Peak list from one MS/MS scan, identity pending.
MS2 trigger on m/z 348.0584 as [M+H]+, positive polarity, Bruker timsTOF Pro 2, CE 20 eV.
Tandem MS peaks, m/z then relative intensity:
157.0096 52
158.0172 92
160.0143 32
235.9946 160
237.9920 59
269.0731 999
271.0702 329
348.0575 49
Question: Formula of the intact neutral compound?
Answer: C13H15ClFN3O3S
Question: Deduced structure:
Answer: CCCc1nc(CN(c2ccc(Cl)cc2F)S(C)(=O)=O)no1
